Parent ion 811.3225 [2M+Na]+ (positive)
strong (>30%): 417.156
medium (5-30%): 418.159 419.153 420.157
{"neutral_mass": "394.1659", "formula": "C20H27ClN2O4", "instrument": "Bruker timsTOF Pro 2", "collision_energy": "60 eV", "ccs": "277.9"}
